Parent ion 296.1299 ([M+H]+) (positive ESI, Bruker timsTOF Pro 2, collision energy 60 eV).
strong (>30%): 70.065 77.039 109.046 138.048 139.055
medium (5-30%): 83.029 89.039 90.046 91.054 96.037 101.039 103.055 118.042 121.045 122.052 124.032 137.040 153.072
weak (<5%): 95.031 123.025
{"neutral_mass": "295.1220", "candidate_formulas": "C15H18FNO4 (+2.2 ppm), C15H21NO3S (-5.4 ppm), C18H17NO3 (+6.0 ppm), C13H15F2N5O (-6.2 ppm), C8H15F2N7O3 (+7.4 ppm); 26 CHNOPSFCl formulas within 10 ppm", "formula": "C15H18FNO4", "smiles": "COc1cccc(CCC(=O)N2CCCC2C(=O)O)c1F"}
